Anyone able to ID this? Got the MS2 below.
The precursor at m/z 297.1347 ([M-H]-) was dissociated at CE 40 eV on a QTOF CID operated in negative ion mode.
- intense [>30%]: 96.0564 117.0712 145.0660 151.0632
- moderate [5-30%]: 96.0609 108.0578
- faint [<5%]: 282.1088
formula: C16H18N4O2
smiles: Cc1nc(CCNC(=O)c2oc3c(C)cccc3c2C)n[nH]1
